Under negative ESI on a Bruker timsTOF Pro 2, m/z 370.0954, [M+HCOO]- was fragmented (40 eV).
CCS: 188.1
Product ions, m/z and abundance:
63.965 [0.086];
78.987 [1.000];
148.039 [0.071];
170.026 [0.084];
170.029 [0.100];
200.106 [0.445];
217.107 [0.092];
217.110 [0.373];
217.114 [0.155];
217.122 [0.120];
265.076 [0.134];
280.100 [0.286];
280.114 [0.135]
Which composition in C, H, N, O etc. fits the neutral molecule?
C15H19NO5S
Enter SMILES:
c1c(NC(=O)CC(C)C2CC2)cc(S(C)(=O)=O)cc1C(=O)O
